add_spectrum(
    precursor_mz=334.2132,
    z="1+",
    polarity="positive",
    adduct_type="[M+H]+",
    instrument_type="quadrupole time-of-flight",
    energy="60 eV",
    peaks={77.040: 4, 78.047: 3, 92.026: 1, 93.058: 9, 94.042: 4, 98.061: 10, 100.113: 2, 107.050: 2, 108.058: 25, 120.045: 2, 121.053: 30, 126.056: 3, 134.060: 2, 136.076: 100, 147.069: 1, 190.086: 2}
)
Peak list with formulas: 136.076 C8H10NO+; 121.053 C7H7NO+; 98.061 C5H8NO+. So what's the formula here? C18H27N3O3. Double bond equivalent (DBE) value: 7. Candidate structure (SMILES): CCN(CC)CCNC(=O)C1CC(=O)N(c2ccc(OC)cc2)C1. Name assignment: N-[2-(diethylamino)ethyl]-1-(4-methoxyphenyl)-5-oxopyrrolidine-3-carboxamide.
